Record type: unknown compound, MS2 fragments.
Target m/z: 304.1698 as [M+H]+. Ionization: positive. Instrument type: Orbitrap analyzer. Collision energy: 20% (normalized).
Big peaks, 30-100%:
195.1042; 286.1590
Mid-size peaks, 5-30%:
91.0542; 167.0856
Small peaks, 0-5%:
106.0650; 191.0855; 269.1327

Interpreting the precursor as [M+H]+ gives M = 304.1698 - 1.0073, i.e. 303.1625 Da.
Got 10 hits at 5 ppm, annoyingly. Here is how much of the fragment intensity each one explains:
C21H21NO +0.7 ppm, 98%
C13H22F5NO +1.2 ppm, 68%
C11H19F2N7O +2.0 ppm, 98%
C13H25N3O3S +2.8 ppm, 72%
Tied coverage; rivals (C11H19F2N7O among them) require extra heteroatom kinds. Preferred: C21H21NO, +0.7 ppm, RDBE 12.
Annotated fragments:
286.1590 C21H20N+, loss of water (H2O)
195.1042 C14H13N+, loss of C7H9O
167.0856 C13H11+, loss of C8H11NO
91.0542 C7H7+, loss of C14H15NO; benzyl/tropylium
These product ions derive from c1ccccc1CC(N)C(O)(c1ccccc1)c1ccccc1, molecular formula C21H21NO.
